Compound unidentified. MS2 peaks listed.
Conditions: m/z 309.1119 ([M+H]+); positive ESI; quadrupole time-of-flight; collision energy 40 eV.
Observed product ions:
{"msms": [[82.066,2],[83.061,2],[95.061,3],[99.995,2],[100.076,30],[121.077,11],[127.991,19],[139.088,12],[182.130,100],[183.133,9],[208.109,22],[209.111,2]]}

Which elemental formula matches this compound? C14H17ClN4O2
Functional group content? amide; morpholine; pyrazole; aryl chloride
Which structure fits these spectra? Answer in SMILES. c1nn(CC2CN(C(=O)c3cc(Cl)c[nH]3)CCO2)cc1C
